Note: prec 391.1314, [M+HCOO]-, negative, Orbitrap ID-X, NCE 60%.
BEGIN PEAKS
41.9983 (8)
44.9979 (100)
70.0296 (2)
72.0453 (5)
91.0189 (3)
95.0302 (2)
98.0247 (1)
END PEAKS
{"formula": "C18H19FN2O4", "fragments": "72.0453 C3H6NO-, 44.9979 CHO2-, 41.9983 CNO-", "smiles": "CC(O)(CNC(=O)NCc1ccc(F)cc1)c1ccc2c(c1)OCO2"}
